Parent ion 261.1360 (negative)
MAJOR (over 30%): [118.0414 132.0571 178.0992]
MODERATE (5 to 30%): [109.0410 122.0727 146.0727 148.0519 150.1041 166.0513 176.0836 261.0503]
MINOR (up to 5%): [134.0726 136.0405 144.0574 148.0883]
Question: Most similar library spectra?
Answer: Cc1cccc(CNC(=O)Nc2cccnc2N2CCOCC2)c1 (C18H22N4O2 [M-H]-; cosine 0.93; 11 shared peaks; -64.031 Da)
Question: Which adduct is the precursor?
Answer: [M-H]-
Question: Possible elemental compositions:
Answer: C13H18N4O2 (+1.1 ppm), C13H26OS2 (+2.9 ppm), C10H19FN4O3 (-3.2 ppm), C8H19ClN8 (+4.4 ppm)
Question: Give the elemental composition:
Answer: C13H18N4O2
Question: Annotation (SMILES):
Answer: O=C(Nc1cccnc1N1CCOCC1)NC1CC1
Question: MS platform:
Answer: Orbitrap ID-X
Question: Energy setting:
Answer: NCE 30%
